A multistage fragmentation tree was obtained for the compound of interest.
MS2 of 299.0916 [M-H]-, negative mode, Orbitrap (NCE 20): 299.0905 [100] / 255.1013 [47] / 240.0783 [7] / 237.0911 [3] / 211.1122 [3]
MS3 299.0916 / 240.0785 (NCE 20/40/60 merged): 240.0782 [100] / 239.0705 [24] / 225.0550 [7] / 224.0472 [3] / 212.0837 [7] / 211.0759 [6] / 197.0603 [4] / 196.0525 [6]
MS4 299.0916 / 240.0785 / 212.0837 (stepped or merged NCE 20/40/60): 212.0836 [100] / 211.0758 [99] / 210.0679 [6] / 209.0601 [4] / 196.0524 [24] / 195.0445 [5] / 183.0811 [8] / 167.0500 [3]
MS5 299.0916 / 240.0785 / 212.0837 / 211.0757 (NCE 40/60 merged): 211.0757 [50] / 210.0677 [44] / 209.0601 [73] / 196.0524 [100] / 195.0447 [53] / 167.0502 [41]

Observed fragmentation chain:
C17H15O5-, minus C2H3O2 gives C15H12O3-, minus CO gives C14H12O2-, minus H gives C14H11O2-
1. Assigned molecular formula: C17H16O5
2. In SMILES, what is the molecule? Cc1cc(O)c(C)c2c1Oc1c(C)c(O)cc(C)c1C(=O)O2
